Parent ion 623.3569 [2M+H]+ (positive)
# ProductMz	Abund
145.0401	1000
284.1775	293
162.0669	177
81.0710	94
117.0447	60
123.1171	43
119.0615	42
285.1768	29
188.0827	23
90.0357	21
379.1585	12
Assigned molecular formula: C17H21N5O
Which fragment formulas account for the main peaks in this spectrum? 123.1171 C9H15+; 81.0710 C6H9+
rdbe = 10
What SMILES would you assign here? N1(C(=O)c2cccc(-n3cnnn3)c2)C(C)CC2CCCCC21
MS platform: Bruker timsTOF Pro 2
Energy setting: 60 eV
CCS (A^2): 246.3
